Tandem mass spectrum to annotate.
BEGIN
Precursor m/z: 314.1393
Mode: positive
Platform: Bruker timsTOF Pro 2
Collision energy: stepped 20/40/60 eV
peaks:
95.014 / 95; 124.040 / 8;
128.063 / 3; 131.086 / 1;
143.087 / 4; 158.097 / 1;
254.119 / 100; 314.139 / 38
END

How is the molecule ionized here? [M+H]+. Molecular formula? C18H19NO4. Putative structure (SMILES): COC(=O)C1(c2ccccc2)CCN(C(=O)c2ccoc2)CC1.
